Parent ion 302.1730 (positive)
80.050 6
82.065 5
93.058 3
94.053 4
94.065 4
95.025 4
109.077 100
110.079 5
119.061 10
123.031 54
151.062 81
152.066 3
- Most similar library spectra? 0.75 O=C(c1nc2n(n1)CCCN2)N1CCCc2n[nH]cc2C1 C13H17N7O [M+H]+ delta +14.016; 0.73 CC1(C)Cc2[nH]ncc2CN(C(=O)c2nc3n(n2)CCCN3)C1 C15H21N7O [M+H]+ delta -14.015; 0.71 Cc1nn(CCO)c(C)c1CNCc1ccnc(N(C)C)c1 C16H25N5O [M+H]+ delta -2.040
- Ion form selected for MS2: [M+H]+
- What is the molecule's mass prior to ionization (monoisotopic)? 301.1651
- Formula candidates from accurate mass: C14H19N7O (+2.0 ppm), C19H21F2N (+5.0 ppm), C9H19F4N7 (+6.4 ppm), C18H23NO3 (-6.9 ppm); 21 CHNOPSFCl formulas within 10 ppm
- Anyone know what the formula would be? C14H19N7O
- Molecular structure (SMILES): Cn1ncc2c1CCCN(C(=O)c1nc3n(n1)CCCN3)C2
- Instrument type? Bruker timsTOF Pro 2
- Energy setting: 60 eV
- CCS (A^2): 170.5
